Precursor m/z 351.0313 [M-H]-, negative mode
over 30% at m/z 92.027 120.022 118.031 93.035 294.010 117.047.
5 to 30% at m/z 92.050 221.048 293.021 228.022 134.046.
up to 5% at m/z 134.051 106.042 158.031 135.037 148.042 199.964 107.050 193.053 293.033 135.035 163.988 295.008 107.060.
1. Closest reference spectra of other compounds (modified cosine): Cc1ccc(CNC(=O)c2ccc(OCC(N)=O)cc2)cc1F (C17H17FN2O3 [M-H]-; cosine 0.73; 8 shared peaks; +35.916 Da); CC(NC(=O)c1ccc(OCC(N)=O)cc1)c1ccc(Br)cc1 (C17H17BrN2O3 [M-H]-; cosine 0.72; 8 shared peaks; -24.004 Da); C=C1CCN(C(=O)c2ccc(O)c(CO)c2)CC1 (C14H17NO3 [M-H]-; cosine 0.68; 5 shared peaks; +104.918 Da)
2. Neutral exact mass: 352.0381
3. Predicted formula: C16H14Cl2N2O3
4. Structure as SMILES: C(=O)(NCc1ccc(Cl)cc1Cl)c1ccc(OCC(N)=O)cc1
5. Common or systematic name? 4-(carbamoylmethoxy)-N-[(2,4-dichlorophenyl)methyl]benzamide
6. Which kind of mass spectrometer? Bruker timsTOF Pro 2
7. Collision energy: 40 eV
8. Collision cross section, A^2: 188.3
